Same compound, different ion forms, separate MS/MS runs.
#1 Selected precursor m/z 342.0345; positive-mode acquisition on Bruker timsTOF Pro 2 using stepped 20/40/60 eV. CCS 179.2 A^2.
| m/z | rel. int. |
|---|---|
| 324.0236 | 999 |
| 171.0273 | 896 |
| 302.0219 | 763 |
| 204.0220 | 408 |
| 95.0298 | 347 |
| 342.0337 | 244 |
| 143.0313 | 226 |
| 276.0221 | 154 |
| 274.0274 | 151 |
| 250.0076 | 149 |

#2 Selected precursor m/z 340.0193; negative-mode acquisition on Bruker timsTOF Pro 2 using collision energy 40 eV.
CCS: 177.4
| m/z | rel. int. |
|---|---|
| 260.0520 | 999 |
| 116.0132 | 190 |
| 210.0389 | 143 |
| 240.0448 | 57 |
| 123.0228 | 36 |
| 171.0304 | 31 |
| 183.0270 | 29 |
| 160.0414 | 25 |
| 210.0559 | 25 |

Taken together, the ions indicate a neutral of 341.0272 from 342.0345 as [M+H]+; 341.0266 from 340.0193 as [M-H]-.
{"formula": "C15H10ClF2NO4", "fragments": "from the [M+H]+ precursor, 324.0236 C15H9ClF2NO3+; 302.0219 C15H9ClNO4+; 171.0273 C8H5F2O2+; 143.0313 C7H5F2O+", "smiles": "O=C(Nc1ccc(Cl)c(C(=O)O)c1)c1cccc(OC(F)F)c1", "name": "2-chloro-5-[3-(difluoromethoxy)benzamido]benzoic acid"}
